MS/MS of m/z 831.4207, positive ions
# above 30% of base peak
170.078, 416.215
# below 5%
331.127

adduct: [2M+H]+
formula: C23H27F2N3O2
precursor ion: C46H55F4N6O4+
smiles: CN(C)C(C(=O)NCc1cccc(C(=O)N2CCCCC2)c1)c1c(F)cccc1F
name: 2-(2,6-difluorophenyl)-2-(dimethylamino)-N-{[3-(piperidine-1-carbonyl)phenyl]methyl}acetamide
instrument: Bruker timsTOF Pro 2
collision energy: 60 eV
ccs: 270.9
